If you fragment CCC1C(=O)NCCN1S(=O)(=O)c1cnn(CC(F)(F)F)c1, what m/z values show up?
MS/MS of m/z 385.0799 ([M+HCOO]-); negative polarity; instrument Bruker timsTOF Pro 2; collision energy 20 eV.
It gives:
{"peakList": {"192.989": [11, "C5H3F2N2O2S-"], "212.995": 24, "272.051": [2, "C10H11FN3O3S-"], "279.054": 3, "299.062": [100, "C11H12FN4O3S-"], "319.068": [25, "C11H13F2N4O3S-"], "339.074": [11, "C11H14F3N4O3S-"], "385.081": 2}}
Ion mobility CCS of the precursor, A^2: 173.2
